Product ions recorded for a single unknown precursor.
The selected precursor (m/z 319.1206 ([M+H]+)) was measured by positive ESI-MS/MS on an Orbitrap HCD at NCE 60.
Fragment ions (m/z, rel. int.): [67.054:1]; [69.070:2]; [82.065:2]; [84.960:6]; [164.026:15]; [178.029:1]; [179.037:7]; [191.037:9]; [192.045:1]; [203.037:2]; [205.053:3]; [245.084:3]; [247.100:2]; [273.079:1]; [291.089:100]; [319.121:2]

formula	C17H19ClN2O2
smiles	CCOC(=O)C1CCN(c2ccnc3cc(Cl)ccc23)CC1
